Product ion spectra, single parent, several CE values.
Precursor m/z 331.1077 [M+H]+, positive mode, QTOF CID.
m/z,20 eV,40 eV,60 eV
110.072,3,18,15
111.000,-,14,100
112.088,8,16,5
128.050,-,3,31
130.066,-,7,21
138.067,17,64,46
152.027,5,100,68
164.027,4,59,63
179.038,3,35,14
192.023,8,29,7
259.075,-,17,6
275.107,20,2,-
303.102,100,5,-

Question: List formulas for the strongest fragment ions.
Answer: 138.067 C6H8N3O+; 112.088 C5H10N3+; 111.000 C6H4Cl+; 110.072 C5H8N3+
Question: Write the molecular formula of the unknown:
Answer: C15H15ClN6O
Question: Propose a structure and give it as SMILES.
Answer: Cc1cc(NC(=O)c2nnn(-c3ccccc3Cl)c2C)n(C)n1
